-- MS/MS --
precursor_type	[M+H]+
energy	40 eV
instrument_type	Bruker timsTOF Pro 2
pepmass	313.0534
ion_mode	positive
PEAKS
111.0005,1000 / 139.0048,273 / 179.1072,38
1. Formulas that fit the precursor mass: C15H14F2OS2 (+2.3 ppm), C12H13ClN4O2S (+4.3 ppm), C8H17N4O3PS2 (-5.9 ppm); 82 CHNOPSFCl formulas within 10 ppm
2. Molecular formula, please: C12H13ClN4O2S
3. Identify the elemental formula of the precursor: C12H14ClN4O2S+
4. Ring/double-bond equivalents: 8
5. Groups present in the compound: sulfonamide, benzene ring, pyrrolidine, aryl chloride
6. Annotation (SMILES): C1(c2nc[nH]n2)CCCN1S(=O)(=O)c1cccc(Cl)c1
7. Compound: 3-[(2R)-1-(3-chlorobenzenesulfonyl)pyrrolidin-2-yl]-1H-1,2,4-triazole
